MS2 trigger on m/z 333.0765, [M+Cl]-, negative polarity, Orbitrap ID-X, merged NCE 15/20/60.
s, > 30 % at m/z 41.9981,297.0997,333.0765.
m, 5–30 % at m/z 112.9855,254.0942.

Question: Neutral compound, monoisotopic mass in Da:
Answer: 298.1066
Question: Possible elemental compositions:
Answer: C12H23FO3S2 (-0.6 ppm), C15H14N4O3 (+1.7 ppm), C11H19FO8 (+2.4 ppm), C13H16F2N4S (+2.4 ppm), C12H21ClF2N2S (-3.7 ppm); 18 CHNOPSFCl formulas within 5 ppm
Question: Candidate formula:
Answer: C15H14N4O3
Question: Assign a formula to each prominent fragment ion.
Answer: 297.0997 C15H13N4O3-; 254.0942 C14H12N3O2-; 41.9981 CNO-
Question: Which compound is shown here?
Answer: N2-[carbamoyl(phenyl)methyl]pyridine-2,6-dicarboxamide
Question: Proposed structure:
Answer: n1c(C(N)=O)cccc1C(=O)NC(C(N)=O)c1ccccc1
